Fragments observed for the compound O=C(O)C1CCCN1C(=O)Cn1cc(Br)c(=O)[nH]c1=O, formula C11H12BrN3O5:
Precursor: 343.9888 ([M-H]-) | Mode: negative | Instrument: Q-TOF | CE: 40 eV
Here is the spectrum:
- 78.9193 <29.2>
- 114.0561 <6.2>
- 188.9306 <100.0>
- 228.9266 <8.7>
